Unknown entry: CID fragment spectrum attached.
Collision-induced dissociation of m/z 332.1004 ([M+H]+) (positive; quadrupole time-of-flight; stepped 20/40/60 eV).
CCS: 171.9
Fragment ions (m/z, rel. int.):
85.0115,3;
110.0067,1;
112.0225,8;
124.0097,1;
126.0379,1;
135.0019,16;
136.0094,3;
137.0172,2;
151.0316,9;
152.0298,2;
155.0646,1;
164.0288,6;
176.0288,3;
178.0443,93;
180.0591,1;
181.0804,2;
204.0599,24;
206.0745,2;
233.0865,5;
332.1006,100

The [M+H]+ assignment implies a neutral mass of 332.1004 - 1.0073 = 331.0931 Da.
Elemental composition C15H17N5S2 (+1.8 ppm, RDBE 10), picked from 69 formulas within 10 ppm.
The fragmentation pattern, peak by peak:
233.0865 C11H13N4S+, loss of C4H5NS
204.0599 C10H10N3S+, loss of C5H8N2S
178.0443 C8H8N3S+, loss of C7H10N2S
164.0288 C7H6N3S+, loss of C8H12N2S
151.0316 C7H7N2S+, loss of C8H11N3S
136.0094 C6H4N2S+, loss of C9H14N3S
135.0019 C6H3N2S+, loss of C9H15N3S
112.0225 C5H6NS+, loss of C10H12N4S
Fragment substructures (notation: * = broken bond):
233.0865 *CN1CCN(c2ncnc3sccc23)CC1
204.0599 *CCN(CC*)c1ncnc2sccc12
136.0094 *c1ncnc2sccc12
135.0019 *c1ncnc2sccc12
Conclusion: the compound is c1nc(N2CCN(CCc3cncs3)CC2)c2ccsc2n1, formula C15H17N5S2.
Some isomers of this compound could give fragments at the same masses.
